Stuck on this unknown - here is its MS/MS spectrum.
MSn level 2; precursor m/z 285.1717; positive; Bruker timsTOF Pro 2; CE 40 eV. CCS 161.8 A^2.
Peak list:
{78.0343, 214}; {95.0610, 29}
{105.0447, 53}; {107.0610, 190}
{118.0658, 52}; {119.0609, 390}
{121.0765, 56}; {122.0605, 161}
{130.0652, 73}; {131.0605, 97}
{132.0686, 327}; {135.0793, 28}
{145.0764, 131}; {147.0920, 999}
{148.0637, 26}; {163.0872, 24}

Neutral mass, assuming [M+H]+: 285.1717 - 1.0073 = 284.1644 Da.
Got 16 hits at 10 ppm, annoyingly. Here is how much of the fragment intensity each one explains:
C13H21FN4O2 -1.5 ppm, 89%
C16H20N4O +2.5 ppm, 100%
C9H17FN10 +7.9 ppm, 93%
best_formula=C16H20N4O ppm_error=+2.5 rdbe=9
Sub-formulas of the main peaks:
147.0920 C9H11N2+, loss of C7H10N2O
145.0764 C9H9N2+, loss of C7H12N2O
132.0686 C8H8N2+, loss of C8H13N2O
131.0605 C8H7N2+, loss of C8H14N2O
130.0652 C9H8N+, loss of C7H13N3O
122.0605 C7H8NO+, loss of C9H13N3
119.0609 C7H7N2+, loss of C9H14N2O
107.0610 C6H7N2+, loss of C10H14N2O
78.0343 C5H4N+, loss of C11H17N3O
Parts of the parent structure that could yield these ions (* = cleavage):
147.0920 *C1CCN(c2ccccn2)C1
145.0764 *C1CCN(c2ccccn2)C1
132.0686 *CCN(C*)c1ccccn1
131.0605 *CCN(C*)c1ccccn1
What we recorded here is N-[(6-methoxypyridin-2-yl)methyl]-1-(pyridin-2-yl)pyrrolidin-3-amine, with formula C16H20N4O and SMILES COc1cccc(CNC2CCN(c3ccccn3)C2)n1.
Any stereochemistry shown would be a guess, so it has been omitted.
